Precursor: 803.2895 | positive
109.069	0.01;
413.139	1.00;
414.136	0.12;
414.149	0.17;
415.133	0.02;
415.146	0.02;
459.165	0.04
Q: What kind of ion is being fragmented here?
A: [2M+Na]+
Q: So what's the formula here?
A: C22H22N4OS
Q: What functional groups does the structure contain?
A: amide; benzene ring; pyridine; thiophene; pyrazole
Q: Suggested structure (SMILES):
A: n1cc(CN(C)C(=O)c2sc3nc(C)cc(C)c3c2C)cn1-c1ccccc1
Q: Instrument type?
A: Bruker timsTOF Pro 2
Q: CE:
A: 20/40/60 eV combined
Q: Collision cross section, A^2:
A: 278.5
